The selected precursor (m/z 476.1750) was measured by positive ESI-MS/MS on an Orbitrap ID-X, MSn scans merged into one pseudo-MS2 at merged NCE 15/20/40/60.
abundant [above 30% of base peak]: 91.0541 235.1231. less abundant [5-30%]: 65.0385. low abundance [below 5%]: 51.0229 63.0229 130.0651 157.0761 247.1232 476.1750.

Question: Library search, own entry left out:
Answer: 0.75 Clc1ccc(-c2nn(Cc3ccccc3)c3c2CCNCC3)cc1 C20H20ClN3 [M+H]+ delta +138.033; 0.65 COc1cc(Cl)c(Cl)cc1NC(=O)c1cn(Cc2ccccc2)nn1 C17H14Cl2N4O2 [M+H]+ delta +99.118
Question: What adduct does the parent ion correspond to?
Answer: [M+H]+
Question: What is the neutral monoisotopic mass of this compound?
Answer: 475.1678
Question: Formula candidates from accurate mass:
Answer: C25H25N5O3S (-0.2 ppm), C16H27FN9O3PS (-0.4 ppm), C14H30N5O11P (-0.5 ppm); 129 CHNOPSFCl formulas within 5 ppm
Question: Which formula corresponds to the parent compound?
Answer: C25H25N5O3S
Question: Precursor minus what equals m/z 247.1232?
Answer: C8H11N3O3S
Question: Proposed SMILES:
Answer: NS(=O)(=O)c1cccc(CNC(=O)NCc2cn(Cc3ccccc3)nc2-c2ccccc2)c1
